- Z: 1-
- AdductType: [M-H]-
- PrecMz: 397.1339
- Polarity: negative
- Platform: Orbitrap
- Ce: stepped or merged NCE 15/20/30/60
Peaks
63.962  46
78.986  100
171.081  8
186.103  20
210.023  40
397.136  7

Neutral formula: C20H22N4O3S
Identity: 3-(1,3-dimethyl-4-phenyl-1H-pyrazol-5-yl)-1-[4-(methanesulfonylmethyl)phenyl]urea
Q: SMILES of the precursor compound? Cc1nn(C)c(NC(=O)Nc2ccc(CS(C)(=O)=O)cc2)c1-c1ccccc1
